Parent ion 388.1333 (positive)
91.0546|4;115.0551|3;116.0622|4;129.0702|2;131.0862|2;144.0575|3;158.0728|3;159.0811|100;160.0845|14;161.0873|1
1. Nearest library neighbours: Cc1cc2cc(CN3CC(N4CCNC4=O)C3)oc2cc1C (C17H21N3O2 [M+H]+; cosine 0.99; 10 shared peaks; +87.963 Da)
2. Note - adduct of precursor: [M+H]+
3. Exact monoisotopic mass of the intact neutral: 387.1253
4. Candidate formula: C19H21N3O4S
5. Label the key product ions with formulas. 159.0811 C11H11O+, 116.0622 C9H8+, 91.0546 C7H7+
6. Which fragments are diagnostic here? 91.0546 = benzyl/tropylium
7. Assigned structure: c1(C)ccc2c(c1)OC1(C)CC2NC(=O)N1Cc1ccc(S(N)(=O)=O)cc1
8. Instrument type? Bruker timsTOF Pro 2
9. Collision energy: 60 eV
10. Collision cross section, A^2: 192.6
